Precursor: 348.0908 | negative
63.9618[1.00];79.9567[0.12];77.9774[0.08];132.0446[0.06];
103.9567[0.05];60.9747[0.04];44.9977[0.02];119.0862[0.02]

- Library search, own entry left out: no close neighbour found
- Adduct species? [M+HCOO]-
- What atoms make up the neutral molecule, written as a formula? C16H17NO3S
- Assigned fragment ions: 103.9567 C2O3S-; 79.9567 O3S-; 77.9774 CH2O2S-; 63.9618 O2S-; 60.9747 CHOS-
- For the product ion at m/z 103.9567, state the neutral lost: C15H18NO2
- SMILES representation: C(c1ccc(C)cc1)S(=O)(=O)CC(=O)Nc1ccccc1
- Instrument: Orbitrap ID-X
- CE: NCE 60
